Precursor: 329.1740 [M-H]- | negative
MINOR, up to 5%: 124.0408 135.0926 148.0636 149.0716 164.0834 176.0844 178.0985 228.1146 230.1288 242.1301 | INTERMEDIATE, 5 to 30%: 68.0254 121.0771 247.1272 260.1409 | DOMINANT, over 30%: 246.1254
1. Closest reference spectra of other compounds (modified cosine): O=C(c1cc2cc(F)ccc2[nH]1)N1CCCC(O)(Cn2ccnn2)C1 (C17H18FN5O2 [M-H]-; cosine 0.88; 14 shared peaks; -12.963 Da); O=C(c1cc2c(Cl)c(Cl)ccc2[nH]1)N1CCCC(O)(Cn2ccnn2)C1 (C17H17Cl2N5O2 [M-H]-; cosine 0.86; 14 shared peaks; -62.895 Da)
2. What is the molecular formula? C16H22N6O2
3. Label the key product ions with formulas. 260.1409 C14H18N3O2-; 246.1254 C13H16N3O2-; 242.1301 C14H16N3O-; 230.1288 C13H16N3O-; 135.0926 C8H11N2-; 124.0408 C6H6NO2-; 121.0771 C7H9N2-; 68.0254 C2H2N3-
4. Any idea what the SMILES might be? O=C(c1[nH]nc2c1CCCC2)N1CCCC(O)(Cn2ccnn2)C1
5. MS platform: Bruker timsTOF Pro 2
6. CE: 40 eV
7. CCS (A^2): 179.6
